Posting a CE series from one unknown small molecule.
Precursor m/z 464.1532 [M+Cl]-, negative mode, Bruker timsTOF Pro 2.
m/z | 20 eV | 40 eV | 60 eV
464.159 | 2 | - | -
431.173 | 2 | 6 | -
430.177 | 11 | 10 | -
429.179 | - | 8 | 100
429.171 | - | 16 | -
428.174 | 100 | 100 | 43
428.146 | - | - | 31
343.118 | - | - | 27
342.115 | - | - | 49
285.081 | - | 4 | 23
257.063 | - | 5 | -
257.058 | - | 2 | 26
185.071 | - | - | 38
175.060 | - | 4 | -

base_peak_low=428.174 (C23H27ClN3O3-); base_peak_high=429.179 (C23H28ClN3O3-)
- Assign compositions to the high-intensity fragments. 429.179 C23H28ClN3O3-; 428.174 C23H27ClN3O3-; 343.118 C19H20ClN2O2-; 185.071 C11H9N2O-
- Formula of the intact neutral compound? C23H28ClN3O3
- Deduced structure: O=C(Nc1ccc(Cl)c(CN2CCOCC2)c1)c1cccc(CN2CCOCC2)c1
